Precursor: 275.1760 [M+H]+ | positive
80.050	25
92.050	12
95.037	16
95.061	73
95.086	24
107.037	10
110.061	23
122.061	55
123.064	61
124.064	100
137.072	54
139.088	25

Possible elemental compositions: C9H22N8S (-0.3 ppm), C13H23FN2O3 (-2.0 ppm), C16H22N2O2 (+2.2 ppm), C14H27O3P (-3.9 ppm); 8 CHNOPSFCl formulas within 10 ppm. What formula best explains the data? C16H22N2O2. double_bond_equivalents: 7. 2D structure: COc1cncc(CNC(=O)CC2CC3CCC2C3)c1. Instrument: Bruker timsTOF Pro 2. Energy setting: 60 eV. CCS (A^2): 173.2.
